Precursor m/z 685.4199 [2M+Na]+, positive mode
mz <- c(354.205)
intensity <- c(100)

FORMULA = C20H29NO3
INSTRUMENT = Bruker timsTOF Pro 2
COLLISION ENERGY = 60 eV
CCS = 248.5
